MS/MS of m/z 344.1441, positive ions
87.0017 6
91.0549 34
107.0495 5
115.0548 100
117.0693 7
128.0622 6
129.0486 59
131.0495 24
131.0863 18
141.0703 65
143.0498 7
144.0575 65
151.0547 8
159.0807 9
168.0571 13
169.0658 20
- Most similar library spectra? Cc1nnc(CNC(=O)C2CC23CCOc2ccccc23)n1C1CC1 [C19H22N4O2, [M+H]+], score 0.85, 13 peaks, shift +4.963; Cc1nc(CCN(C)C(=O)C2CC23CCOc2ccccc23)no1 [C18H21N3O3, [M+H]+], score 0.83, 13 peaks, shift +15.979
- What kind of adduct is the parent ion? [M+H]+
- Give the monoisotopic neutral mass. 343.1354
- Which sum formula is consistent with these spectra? C18H21N3O2S
- Parent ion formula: C18H22N3O2S+
- Functional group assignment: amide, benzene ring
- SMILES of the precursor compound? CC(C)c1nnc(CNC(=O)C2CC23CCOc2ccccc23)s1
- Which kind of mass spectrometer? Bruker timsTOF Pro 2
- CE: 60 eV
